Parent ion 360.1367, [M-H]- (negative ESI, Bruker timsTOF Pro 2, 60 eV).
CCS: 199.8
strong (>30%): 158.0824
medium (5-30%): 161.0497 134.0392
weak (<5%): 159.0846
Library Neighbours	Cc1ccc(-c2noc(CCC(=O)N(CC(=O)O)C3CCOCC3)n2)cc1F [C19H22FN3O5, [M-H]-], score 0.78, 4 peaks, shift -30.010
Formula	C18H20FN3O4
Fragments	158.0824 C7H12NO3-
Groups	carboxylic acid, amide, benzene ring, pyrazole, aryl fluoride
Smiles	c1cc(F)ccc1-n1ccc(CC(=O)N(CC(=O)O)C2CCOCC2)n1
